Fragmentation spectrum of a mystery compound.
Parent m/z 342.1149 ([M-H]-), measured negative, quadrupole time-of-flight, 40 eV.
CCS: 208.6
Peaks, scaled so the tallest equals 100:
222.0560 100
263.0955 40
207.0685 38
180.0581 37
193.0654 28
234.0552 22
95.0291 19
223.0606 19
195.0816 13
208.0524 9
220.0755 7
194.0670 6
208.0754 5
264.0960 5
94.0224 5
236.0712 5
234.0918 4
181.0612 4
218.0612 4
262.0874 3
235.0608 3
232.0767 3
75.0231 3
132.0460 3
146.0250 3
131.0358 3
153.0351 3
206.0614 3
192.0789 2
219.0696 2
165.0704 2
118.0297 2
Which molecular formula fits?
C19H18FNO4
Annotated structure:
COc1ccccc1CN(C(=O)c1ccc(C(=O)O)cc1F)C1CC1
